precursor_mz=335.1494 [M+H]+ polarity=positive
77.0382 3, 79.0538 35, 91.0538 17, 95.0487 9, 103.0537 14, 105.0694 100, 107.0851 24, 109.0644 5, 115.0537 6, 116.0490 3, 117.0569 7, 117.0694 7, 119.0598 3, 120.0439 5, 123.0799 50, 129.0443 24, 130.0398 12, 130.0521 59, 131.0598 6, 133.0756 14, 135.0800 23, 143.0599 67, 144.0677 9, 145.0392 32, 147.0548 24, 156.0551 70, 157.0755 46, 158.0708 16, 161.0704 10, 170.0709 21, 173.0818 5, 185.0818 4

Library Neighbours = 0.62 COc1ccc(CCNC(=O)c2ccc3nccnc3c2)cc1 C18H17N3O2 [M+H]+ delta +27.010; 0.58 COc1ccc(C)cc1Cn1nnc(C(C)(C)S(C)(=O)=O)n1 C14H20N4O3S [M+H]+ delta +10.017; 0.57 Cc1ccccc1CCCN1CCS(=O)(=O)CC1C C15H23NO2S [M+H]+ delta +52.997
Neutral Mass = 334.1430
Formula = C19H18N4O2
Smiles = Cc1cc(C)cc(OCC(=O)NN=Cc2cnc3ccccc3n2)c1
Name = 2-(3,5-dimethylphenoxy)-N'-(2-quinoxalinylmethylene)acetohydrazide
Instrument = Orbitrap ID-X
Collision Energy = 60% (normalized)
